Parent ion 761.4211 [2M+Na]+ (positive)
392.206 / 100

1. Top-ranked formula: C20H27N5O2
2. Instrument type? Bruker timsTOF Pro 2
3. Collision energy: 40 eV
4. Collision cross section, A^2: 273.0
